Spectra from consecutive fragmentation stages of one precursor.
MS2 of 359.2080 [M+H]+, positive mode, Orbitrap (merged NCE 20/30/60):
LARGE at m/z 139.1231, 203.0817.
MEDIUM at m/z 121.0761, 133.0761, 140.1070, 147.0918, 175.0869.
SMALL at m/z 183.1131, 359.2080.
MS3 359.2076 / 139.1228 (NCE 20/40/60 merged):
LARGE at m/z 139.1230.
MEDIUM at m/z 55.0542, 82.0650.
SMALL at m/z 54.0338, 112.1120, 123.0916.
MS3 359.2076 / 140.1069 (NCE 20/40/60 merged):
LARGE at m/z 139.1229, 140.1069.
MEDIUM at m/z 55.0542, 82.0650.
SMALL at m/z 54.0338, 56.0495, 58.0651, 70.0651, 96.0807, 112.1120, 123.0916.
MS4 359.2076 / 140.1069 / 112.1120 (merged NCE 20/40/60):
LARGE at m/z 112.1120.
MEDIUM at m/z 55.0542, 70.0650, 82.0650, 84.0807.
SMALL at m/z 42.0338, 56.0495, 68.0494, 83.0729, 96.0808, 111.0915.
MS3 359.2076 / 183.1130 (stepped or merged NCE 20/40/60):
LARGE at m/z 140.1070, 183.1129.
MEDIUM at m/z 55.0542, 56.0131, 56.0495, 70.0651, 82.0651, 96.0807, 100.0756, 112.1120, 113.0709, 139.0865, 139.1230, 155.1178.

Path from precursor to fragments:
C19H27N4O3+, minus C11H12N2O3 gives C8H15N2+
C19H27N4O3+, minus C11H13N3O2 gives C8H14NO+, minus CO gives C7H14N+
C19H27N4O3+, minus C10H12N2O gives C9H15N2O2+
Suggest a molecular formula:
C19H26N4O3
Give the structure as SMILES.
c1(C(=O)NCC(C)N2CCCCC2=O)ccc2c(c1)NC(=O)CCN2C
Record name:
1-methyl-4-oxo-N-[2-(2-oxopiperidin-1-yl)propyl]-2,3,4,5-tetrahydro-1H-1,5-benzodiazepine-7-carboxamide
